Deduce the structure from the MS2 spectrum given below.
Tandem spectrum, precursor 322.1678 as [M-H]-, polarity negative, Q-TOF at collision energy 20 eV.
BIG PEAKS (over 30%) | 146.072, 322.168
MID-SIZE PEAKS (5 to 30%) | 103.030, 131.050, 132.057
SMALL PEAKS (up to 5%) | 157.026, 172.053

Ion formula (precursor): C18H20N5O-. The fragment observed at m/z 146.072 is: C8H8N3-. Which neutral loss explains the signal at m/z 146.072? C10H12N2O. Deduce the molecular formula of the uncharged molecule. C18H21N5O. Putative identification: 2-[(5-cyanopyridin-2-yl)(methyl)amino]-N-{[3-(dimethylamino)phenyl]methyl}acetamide. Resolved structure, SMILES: CN(C)c1cccc(CNC(=O)CN(C)c2ccc(C#N)cn2)c1.
